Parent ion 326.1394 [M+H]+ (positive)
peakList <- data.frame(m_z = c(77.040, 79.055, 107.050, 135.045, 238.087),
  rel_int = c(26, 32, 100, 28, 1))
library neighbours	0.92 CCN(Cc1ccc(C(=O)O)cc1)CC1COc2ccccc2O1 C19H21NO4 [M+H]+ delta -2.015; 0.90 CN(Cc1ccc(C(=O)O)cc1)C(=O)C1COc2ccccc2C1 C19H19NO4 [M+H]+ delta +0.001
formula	C19H19NO4
smiles	COC(=O)C1CCN(C(=O)c2ccoc2C2CC2)c2ccccc21
instrument	Bruker timsTOF Pro 2
collision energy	40 eV
ccs	171.6
